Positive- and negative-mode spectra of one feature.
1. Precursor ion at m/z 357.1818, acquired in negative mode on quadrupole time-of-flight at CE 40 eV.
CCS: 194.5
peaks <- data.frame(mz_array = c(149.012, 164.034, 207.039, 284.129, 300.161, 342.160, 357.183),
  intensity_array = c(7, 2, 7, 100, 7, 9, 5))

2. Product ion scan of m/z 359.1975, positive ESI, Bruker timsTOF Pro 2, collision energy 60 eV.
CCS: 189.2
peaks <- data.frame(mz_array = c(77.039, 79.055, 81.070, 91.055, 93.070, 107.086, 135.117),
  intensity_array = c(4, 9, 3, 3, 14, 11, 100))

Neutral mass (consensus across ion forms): 358.1891 from 357.1818 as [M-H]-, 358.1902 from 359.1975 as [M+H]+
Neutral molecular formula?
C20H26N2O4
Peak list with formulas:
from the [M+H]+ precursor, 135.117 C10H15+, 107.086 C8H11+, 93.070 C7H9+, 79.055 C6H7+, 77.039 C6H5+
Annotation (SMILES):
COc1ccc(NC(=O)C23CC4CC(CC(C4)C2)C3)cc1OCC(N)=O
